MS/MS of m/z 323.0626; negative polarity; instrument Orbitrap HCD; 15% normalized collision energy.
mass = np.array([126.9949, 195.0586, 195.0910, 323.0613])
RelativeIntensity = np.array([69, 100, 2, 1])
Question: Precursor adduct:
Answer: [M-H]-
Question: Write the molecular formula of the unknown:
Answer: C15H17ClN2O2S
Question: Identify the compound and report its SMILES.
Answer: CCCc1cc(=O)nc(SCCOc2ccc(Cl)cc2)[nH]1
